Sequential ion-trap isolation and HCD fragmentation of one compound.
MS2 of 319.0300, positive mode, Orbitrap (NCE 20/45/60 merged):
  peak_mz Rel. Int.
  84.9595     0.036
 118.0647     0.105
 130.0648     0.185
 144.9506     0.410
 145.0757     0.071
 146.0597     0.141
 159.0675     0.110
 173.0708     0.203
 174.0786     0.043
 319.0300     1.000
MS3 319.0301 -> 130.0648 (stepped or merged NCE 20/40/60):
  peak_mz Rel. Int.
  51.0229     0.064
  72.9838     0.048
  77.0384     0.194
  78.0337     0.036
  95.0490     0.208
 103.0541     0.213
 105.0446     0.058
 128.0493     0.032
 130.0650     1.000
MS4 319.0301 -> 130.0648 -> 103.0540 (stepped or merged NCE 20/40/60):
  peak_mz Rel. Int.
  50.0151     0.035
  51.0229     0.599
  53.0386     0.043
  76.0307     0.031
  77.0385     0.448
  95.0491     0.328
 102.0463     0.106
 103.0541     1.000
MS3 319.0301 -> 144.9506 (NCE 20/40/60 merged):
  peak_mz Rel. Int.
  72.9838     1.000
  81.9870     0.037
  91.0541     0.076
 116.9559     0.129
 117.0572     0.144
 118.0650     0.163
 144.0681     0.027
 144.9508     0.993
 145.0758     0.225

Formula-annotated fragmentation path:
C15H12ClN2O2S+ -(C6H4ClNO2S)-> C9H8N+ -(CHN)-> C8H7+
C15H12ClN2O2S+ -(C10H10N2O)-> C5H2ClOS+
ADDUCT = [M+H]+
FORMULA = C15H11ClN2O2S
SMILES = O=C(NCc1ccnc(-c2ccco2)c1)c1ccc(Cl)s1
